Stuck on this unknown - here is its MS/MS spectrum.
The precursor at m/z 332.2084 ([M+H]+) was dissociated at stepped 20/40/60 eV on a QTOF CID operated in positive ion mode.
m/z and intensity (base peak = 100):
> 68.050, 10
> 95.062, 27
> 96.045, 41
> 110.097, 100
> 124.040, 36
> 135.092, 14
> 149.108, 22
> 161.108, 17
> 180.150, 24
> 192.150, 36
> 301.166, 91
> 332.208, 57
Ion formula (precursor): C17H26N5O2+
Formula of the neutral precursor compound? C17H25N5O2
Molecular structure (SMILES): Cc1nc(C)c(C(=O)NCC2CCCN(C)C2c2ccnn2C)o1
